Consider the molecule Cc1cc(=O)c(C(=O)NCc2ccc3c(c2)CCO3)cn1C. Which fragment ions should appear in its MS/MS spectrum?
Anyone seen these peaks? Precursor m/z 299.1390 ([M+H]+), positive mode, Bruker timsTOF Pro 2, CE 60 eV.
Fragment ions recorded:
| m/z | rel. int. | ion |
|---|---|---|
| 133.0658 | 100 | C9H9O+ |
| 115.0547 | 3 | C9H7+ |
| 105.0707 | 32 | C8H9+ |
| 103.0553 | 24 | C8H7+ |
| 91.0552 | 3 | C7H7+ |
| 79.0552 | 22 | C6H7+ |
| 77.0396 | 21 | C6H5+ |
CCS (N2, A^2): 253.2
